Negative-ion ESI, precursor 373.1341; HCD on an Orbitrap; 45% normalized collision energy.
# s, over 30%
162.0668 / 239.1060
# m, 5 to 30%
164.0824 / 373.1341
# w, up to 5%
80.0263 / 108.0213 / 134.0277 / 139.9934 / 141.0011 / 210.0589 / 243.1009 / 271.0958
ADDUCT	[M-H]-
NEUTRAL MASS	374.1413
FORMULA	C18H22N4O3S
FRAGMENTS	164.0824 C8H10N3O-, 162.0668 C8H8N3O-
GROUPS	amide; sulfonamide; benzene ring; pyrrolidine; pyrazole
SMILES	Cc1c(NC(=O)c2ccc(S(=O)(=O)N3CCCC3)cc2)n[nH]c1C1CC1
